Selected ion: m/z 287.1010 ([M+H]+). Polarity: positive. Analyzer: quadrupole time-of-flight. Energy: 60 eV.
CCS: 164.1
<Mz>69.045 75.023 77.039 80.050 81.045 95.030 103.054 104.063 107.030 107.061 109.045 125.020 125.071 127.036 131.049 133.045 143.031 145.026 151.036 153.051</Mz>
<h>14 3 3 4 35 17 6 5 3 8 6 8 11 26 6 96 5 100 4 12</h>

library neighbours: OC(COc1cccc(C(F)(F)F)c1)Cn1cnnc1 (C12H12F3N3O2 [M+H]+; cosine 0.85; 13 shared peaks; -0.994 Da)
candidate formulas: C15H17ClF2O (+0.4 ppm), C8H19FN4O2S2 (+1.3 ppm), C8H19N2O7P (+2.6 ppm), C10H15ClN6O2 (-2.7 ppm), C13H13F3N2O2 (+2.8 ppm); 39 CHNOPSFCl formulas within 10 ppm
formula: C13H13F3N2O2
precursor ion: C13H14F3N2O2+
fragments: 145.026 C7H4F3+, 127.036 C7H5F2+, 81.045 C4H5N2+
groups: alcohol; benzene ring; pyrazole; trifluoromethyl
smiles: OC(COc1cccc(C(F)(F)F)c1)Cn1cccn1
